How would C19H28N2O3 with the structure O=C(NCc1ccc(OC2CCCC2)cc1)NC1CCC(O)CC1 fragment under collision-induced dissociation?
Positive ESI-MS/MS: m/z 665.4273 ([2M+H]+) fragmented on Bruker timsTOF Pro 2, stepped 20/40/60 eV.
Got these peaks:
'333.218' '1000' "C19H29N2O3+"
'107.050' '462' "C7H7O+"
'175.113' '208' "C12H15O+"
'171.114' '143' "C8H15N2O2+"
CCS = 280.2
